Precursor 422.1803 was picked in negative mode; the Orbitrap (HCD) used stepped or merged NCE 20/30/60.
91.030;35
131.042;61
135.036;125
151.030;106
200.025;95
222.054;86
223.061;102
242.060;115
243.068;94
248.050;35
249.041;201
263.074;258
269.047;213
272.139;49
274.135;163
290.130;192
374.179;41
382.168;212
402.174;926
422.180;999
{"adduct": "[M-H]-", "formula": "C20H24F3N5O2", "neutral_losses": "FH (hydrogen fluoride) to 402.174", "smiles": "CC1CCCCN1CC(=O)Nc1ccc(F)c(NC(=O)c2cnn(C)c2C(F)F)c1"}
